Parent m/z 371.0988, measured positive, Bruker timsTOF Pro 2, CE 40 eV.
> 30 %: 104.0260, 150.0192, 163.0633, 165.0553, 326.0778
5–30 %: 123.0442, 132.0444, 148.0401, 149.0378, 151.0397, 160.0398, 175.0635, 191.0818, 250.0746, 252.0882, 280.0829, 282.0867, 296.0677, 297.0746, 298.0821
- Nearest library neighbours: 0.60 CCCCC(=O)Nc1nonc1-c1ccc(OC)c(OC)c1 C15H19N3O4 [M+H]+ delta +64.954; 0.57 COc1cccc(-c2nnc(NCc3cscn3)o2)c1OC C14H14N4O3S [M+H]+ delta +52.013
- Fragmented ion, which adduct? [M+H]+
- Neutral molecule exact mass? 370.0913
- Write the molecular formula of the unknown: C17H14N4O6
- What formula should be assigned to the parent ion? C17H15N4O6+
- Compound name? N-[4-(3,4-dimethoxyphenyl)-1,2,5-oxadiazol-3-yl]-3-nitrobenzamide
- Structure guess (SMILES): c1ccc([N+](=O)[O-])cc1C(=O)Nc1nonc1-c1ccc(OC)c(OC)c1
